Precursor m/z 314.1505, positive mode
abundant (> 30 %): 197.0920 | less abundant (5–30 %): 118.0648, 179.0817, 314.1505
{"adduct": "[M+H]+", "candidate_formulas": "C14H20FN3O4 (-1.8 ppm), C17H19N3O3 (+1.9 ppm), C14H23ClF3NO (+3.8 ppm); 16 CHNOPSFCl formulas within 5 ppm", "formula": "C17H19N3O3", "fragments": "179.0817 C9H11N2O2+; 118.0648 C8H8N+", "smiles": "CC1Cc2c(C(=O)N3Cc4ccccc4CO3)n[nH]c2C(C)O1", "name": "rac-3-[(5R,7S)-5,7-dimethyl-1H,4H,5H,7H-pyrano[3,4-c]pyrazole-3-carbonyl]-3,4-dihydro-1H-2,3-benzoxazine", "instrument": "Orbitrap ID-X", "collision_energy": "20% (normalized)"}
